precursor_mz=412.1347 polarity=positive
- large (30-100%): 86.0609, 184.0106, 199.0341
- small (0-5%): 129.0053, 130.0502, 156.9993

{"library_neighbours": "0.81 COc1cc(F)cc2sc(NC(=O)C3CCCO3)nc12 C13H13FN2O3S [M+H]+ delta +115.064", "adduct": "[M+H]+", "neutral_mass": "411.1264", "formula": "C18H22FN3O5S", "smiles": "COc1cc(F)cc2sc(NC(=O)C3COCCN3C(=O)OC(C)(C)C)nc12", "instrument": "Bruker timsTOF Pro 2", "collision_energy": "60 eV", "ccs": "197.8"}
